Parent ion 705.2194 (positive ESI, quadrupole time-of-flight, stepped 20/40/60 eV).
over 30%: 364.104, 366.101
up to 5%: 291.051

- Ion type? [2M+Na]+
- What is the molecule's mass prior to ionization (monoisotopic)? 341.1142
- Molecular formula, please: C15H20ClN3O4
- Precursor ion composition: C30H40Cl2N6NaO8+
- SMILES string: CNC(=O)CC1(O)CCCN(C(=O)c2cnc(OC)c(Cl)c2)C1
- Name: 2-[1-(5-chloro-6-methoxypyridine-3-carbonyl)-3-hydroxypiperidin-3-yl]-N-methylacetamide
